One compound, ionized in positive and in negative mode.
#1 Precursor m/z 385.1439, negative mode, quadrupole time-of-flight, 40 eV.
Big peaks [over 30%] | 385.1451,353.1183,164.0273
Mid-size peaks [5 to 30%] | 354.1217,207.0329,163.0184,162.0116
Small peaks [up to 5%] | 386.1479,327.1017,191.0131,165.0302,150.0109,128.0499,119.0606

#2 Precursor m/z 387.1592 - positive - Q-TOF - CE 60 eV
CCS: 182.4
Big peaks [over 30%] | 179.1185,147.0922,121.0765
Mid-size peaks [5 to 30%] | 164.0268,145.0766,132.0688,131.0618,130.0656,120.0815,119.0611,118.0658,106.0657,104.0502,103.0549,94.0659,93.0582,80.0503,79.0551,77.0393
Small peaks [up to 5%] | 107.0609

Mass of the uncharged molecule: 386.1512 from 385.1439 as [M-H]-; 386.1519 from 387.1592 as [M+H]+.
Write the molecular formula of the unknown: C20H23ClN4O2. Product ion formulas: from the [M+H]+ precursor, 179.1185 C10H15N2O+, 147.0922 C9H11N2+, 121.0765 C7H9N2+, 120.0815 C8H10N+, 94.0659 C6H8N+. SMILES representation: COCCn1cc2c(n1)C(NC(=O)Cc1c[nH]c3ccc(Cl)cc13)CCC2.
